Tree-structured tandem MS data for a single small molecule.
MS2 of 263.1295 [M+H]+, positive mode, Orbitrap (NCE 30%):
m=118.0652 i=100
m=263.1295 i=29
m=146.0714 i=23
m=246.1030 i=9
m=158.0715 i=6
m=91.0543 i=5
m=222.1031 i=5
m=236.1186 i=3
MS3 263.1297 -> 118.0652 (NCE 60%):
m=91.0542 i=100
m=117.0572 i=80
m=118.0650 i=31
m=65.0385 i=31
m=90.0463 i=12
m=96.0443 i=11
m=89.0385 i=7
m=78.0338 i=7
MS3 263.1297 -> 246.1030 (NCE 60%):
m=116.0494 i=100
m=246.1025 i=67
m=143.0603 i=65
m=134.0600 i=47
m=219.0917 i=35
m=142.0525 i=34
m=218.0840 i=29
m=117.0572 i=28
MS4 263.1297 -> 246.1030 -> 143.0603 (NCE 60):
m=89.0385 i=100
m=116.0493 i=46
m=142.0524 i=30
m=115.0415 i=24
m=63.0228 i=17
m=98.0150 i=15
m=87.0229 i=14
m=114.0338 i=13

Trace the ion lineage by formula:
C16H15N4+ -(C8H7N3)-> C8H8N+
C16H15N4+ -(H3N)-> C16H12N3+ -(C7H5N)-> C9H7N2+
formula: C16H14N4
smiles: c1cncc(C2CC2Nc2ncnc3ccccc23)c1
